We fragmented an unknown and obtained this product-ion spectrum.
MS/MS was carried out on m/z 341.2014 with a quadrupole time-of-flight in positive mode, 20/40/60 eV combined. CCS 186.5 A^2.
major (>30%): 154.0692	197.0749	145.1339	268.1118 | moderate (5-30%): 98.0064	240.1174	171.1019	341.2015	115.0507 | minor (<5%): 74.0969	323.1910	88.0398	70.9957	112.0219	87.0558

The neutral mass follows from [M+H]+ as 341.2014 - 1.0073 = 340.1941 Da.
How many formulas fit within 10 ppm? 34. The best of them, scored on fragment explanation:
C16H28N4O2S +2.4 ppm, 95%
C15H30ClFN2O3 +3.6 ppm, 61%
C9H25FN10OS +7.0 ppm, 58%
The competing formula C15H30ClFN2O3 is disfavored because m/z 154.0692, explained by C16H28N4O2S as C8H12NS+, is not a subformula ion of it.
Since C16H28N4O2S explains more fragment intensity than any rival, it was chosen (+2.4 ppm, RDBE 5).
Fragments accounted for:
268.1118 C12H18N3O2S+, loss of C4H11N
240.1174 C11H18N3OS+, loss of C5H11NO
197.0749 C9H13N2OS+, loss of C7H16N2O
171.1019 C7H13N3O2+, loss of C9H16NS
154.0692 C8H12NS+, loss of C8H17N3O2
145.1339 C7H17N2O+, loss of C9H12N2OS
115.0507 C4H7N2O2+, loss of C12H22N2S
98.0064 C4H4NS+, loss of C12H25N3O2
74.0969 C4H12N+, loss of C12H17N3O2S
Fragment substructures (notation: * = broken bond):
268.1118 *C(=O)C(C)NC(=O)NCc1csc(C(C)(C)C)n1
240.1174 *C(C)NC(=O)NCc1csc(C(C)(C)C)n1
197.0749 *C(=O)NCc1csc(C(C)(C)C)n1
154.0692 *Cc1csc(C(C)(C)C)n1
Candidate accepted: CCC(C)NC(=O)C(C)NC(=O)NCc1csc(C(C)(C)C)n1, C16H28N4O2S.
